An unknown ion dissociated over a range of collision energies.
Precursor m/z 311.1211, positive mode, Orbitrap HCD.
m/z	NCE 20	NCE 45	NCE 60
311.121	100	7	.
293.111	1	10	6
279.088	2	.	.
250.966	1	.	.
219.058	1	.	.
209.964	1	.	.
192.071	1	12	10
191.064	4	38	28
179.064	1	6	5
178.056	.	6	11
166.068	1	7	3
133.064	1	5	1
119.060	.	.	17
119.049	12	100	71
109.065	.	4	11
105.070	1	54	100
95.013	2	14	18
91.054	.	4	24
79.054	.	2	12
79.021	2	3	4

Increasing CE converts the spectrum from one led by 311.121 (C18H19N2OS+) to one led by 105.070 (C8H9+).
adduct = [M+H]+
fragments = 293.111 C18H17N2S+; 192.071 C10H12N2S+; 191.064 C10H11N2S+; 178.056 C9H10N2S+; 119.049 C8H7O+; 105.070 C8H9+; 91.054 C7H7+; 79.054 C6H7+
formula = C18H18N2OS
smiles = Cc1ccc(C(=O)CSc2nc(C)c(C)c(C)c2C#N)cc1
